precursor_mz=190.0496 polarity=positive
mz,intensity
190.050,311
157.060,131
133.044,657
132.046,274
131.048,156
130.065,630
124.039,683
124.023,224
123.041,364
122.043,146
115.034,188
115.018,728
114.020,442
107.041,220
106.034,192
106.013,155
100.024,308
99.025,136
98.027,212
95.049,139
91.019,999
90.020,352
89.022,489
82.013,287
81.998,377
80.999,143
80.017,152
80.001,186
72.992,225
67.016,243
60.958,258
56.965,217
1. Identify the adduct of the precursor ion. [M+H]+
2. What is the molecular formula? C10H7NO3
3. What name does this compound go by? 3-(1,3-oxazol-5-yl)benzoic Acid
4. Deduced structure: c1(C(=O)O)cccc(-c2cnco2)c1
5. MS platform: Orbitrap ID-X, MSn scans merged into one pseudo-MS2
6. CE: merged NCE 20/30/40/60
